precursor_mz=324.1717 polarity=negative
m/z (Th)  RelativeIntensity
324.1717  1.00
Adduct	[M-H]-
Neutral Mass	325.1790
Formula	C19H23N3O2
Instrument	Orbitrap ID-X
Collision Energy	NCE 20
